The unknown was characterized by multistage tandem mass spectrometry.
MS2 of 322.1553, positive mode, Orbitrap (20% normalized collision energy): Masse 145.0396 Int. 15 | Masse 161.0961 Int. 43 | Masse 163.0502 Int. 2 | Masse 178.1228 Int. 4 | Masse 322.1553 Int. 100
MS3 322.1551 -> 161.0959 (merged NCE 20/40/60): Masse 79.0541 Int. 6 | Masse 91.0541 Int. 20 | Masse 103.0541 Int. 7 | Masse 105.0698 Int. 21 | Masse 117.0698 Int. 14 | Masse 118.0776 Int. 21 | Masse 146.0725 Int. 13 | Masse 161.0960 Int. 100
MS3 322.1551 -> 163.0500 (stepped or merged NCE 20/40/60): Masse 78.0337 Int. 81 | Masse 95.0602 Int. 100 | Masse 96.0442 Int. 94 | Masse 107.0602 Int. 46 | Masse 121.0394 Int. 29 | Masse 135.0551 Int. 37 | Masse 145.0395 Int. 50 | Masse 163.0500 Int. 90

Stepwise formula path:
C19H20N3O2+ -(C8H7N3O)-> C11H13O+
What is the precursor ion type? [M+H]+. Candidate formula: C19H19N3O2. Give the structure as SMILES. CC(C)(C)c1ccc(C(=O)Nc2cc(-c3ccccn3)no2)cc1. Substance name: 4-TERT-BUTYL-N-[3-(PYRIDIN-2-YL)-1,2-OXAZOL-5-YL]BENZAMIDE.
